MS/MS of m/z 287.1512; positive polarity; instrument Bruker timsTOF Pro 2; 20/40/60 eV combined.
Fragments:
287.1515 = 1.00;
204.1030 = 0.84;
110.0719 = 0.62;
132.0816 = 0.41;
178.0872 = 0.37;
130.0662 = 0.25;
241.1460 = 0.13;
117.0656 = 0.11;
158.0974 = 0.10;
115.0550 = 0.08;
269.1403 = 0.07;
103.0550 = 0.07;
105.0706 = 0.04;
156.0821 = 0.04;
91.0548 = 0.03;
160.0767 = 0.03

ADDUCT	[M+H]+
PRECURSOR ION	C15H19N4O2+
FORMULA	C15H18N4O2
GROUPS	carboxylic acid, tertiary amine, benzene ring
SMILES	c1cccc2c1C(C(=O)O)CN(C(C)c1nc(C)n[nH]1)C2
